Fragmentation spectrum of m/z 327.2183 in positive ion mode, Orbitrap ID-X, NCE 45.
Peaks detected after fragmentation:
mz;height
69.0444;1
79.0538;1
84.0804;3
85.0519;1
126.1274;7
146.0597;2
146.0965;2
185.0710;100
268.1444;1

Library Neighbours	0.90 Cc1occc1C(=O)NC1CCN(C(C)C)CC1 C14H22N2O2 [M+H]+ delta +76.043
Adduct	[M+H]+
Candidate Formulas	C19H26N4O (+1.1 ppm), C9H24F2N10O (+2.3 ppm), C11H30N6O3S (+3.1 ppm); 10 CHNOPSFCl formulas within 5 ppm
Formula	C19H26N4O
Fragments	185.0710 C11H9N2O+; 126.1274 C8H16N+
Diagnostic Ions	84.0804 = tetrahydropyridinium (piperidine type)
Groups	amide; tertiary amine; benzene ring; piperidine; pyrazole
Smiles	CC(C)N1CCC(NC(=O)c2cn(C)nc2-c2ccccc2)CC1
Name	1-methyl-3-phenyl-N-[1-(propan-2-yl)piperidin-4-yl]-1H-pyrazole-4-carboxamide
